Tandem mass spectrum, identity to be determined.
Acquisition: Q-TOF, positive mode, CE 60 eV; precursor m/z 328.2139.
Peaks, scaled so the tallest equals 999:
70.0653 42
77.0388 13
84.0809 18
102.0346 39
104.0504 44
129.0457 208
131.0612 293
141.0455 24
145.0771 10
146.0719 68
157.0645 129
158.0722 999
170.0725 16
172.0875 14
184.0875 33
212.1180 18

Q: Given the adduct [M+H]+, what is the neutral mass? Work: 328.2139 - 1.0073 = 327.2066 Da.
Against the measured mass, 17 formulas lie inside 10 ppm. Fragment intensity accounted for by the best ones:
C15H26FN5O2 -1.3 ppm, 6%
C18H25N5O +2.2 ppm, 99%
C10H29N7O3S +4.2 ppm, 56%
C13H25F4N5 +6.2 ppm, 10%
The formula C18H25N5O best accounts for the observed fragments, at +2.2 ppm and RDBE 9.
Going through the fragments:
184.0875 C11H10N3+, loss of C7H16N2O
158.0722 C9H8N3+, loss of C9H18N2O
146.0719 C8H8N3+, loss of C10H18N2O
131.0612 C8H7N2+, loss of C10H19N3O
129.0457 C8H5N2+, loss of C10H21N3O
70.0653 C4H8N+, loss of C14H18N4O
Fragments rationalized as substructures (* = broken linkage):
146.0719 *N(*)c1ncnc2ccccc12
131.0612 *c1ncnc2ccccc12
129.0457 *c1ncnc2ccccc12
Confirmed: CC(C)NC(=O)N(C)C1CCN(c2ncnc3ccccc23)CC1 (C18H25N5O).
